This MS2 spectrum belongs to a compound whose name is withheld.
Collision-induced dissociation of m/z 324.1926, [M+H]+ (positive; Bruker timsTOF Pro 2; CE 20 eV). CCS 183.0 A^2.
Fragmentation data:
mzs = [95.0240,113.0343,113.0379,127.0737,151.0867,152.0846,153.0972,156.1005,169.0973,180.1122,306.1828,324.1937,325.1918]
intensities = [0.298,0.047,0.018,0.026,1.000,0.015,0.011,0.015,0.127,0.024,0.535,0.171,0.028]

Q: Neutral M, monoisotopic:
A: 323.1845
Q: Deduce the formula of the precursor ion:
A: C16H26N3O4+
Q: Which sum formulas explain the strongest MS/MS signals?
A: 306.1828 C16H24N3O3+; 151.0867 C8H11N2O+; 95.0240 C4H3N2O+
Q: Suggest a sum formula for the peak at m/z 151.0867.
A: C8H11N2O+
Q: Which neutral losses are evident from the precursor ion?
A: H2O (water) to 306.1828
Q: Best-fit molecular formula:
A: C16H25N3O4
Q: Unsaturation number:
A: 6
Q: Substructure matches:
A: carboxylic acid, amide, pyrazole
Q: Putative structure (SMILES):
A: CC(C)(C)n1cc(C(=O)NCC(C(=O)O)C2CCOCC2)cn1
Q: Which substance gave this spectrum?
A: 3-[(1-tert-butyl-1H-pyrazol-4-yl)formamido]-2-(oxan-4-yl)propanoic acid
